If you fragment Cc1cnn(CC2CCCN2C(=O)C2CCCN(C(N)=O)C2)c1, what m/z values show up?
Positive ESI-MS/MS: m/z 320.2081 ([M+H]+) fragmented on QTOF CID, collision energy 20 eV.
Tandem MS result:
# Large
277.203 / 303.182 / 320.209 / 192.114
# Medium
238.156 / 166.134 / 195.150 / 84.081
# Small
221.130 / 178.134
CCS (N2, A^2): 171.1
